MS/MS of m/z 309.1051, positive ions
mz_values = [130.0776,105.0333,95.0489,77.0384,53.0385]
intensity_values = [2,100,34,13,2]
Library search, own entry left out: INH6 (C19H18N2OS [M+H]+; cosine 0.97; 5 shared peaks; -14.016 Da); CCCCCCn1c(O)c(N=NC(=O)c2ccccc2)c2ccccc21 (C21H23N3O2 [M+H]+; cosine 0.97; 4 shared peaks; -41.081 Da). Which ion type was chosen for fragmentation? [M+H]+. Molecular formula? C18H16N2OS. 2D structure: Cc1ccc(-c2csc(NC(=O)c3ccccc3)n2)c(C)c1. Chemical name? INH1. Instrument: Orbitrap ID-X. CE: NCE 60%.
